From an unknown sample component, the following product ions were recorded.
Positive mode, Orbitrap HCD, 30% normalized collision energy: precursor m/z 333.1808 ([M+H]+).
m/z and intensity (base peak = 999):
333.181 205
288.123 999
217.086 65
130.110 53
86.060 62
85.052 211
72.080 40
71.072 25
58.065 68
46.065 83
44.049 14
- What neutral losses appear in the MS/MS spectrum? C2H7N (dimethylamine or ethylamine) to 288.123
- Which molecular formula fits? C18H24N2O4
- Annotation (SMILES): Cc1c(C)c2ccc(OCC(=O)NCCN(C)C)c(C)c2oc1=O
